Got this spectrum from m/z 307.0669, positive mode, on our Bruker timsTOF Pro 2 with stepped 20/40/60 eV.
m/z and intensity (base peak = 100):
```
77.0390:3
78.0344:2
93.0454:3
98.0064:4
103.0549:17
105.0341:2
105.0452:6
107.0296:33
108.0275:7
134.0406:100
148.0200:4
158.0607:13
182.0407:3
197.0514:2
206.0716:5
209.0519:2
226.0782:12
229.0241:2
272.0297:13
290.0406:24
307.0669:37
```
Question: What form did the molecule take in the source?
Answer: [M+H]+
Question: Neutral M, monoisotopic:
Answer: 306.0587
Question: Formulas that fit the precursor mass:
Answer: C13H17ClFO3P (+2.7 ppm), C13H11FN4O2S (+3.1 ppm), C10H10ClF3N6 (-3.7 ppm); 73 CHNOPSFCl formulas within 10 ppm
Question: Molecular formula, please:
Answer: C13H11FN4O2S
Question: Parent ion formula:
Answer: C13H12FN4O2S+
Question: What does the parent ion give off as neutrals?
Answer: H3N (ammonia) to 290.0406
Question: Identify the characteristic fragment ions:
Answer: 77.0390 = phenyl
Question: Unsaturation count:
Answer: 10
Question: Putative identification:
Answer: 2-{[(4-cyano-2-fluorophenyl)methyl]amino}pyridine-3-sulfonamide
Question: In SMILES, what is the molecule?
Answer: N#Cc1ccc(CNc2ncccc2S(N)(=O)=O)c(F)c1
